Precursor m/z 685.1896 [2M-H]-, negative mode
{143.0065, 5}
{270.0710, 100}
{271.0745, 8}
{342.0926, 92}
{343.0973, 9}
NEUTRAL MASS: 343.0987
FORMULA: C16H19ClFNO4
INSTRUMENT: Bruker timsTOF Pro 2
COLLISION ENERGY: 40 eV
CCS: 247.4
